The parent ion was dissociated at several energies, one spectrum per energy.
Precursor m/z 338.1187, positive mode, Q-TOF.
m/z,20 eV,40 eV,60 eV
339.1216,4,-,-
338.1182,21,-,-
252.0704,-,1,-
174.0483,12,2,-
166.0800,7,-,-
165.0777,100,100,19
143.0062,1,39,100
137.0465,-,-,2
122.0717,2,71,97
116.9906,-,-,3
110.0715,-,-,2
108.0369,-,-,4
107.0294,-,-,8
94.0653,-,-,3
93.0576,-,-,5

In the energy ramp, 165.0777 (C7H9N4O+) starts as the base peak and 143.0062 (C7H5ClF+) ends as it.
Ionization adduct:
[M+H]+
Anyone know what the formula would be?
C15H17ClFN5O
Predicted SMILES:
CN(Cc1c(F)cccc1Cl)C(=O)NCc1nnc2n1CCC2
So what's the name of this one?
1-[(2-chloro-6-fluorophenyl)methyl]-1-methyl-3-({5H,6H,7H-pyrrolo[2,1-c][1,2,4]triazol-3-yl}methyl)urea
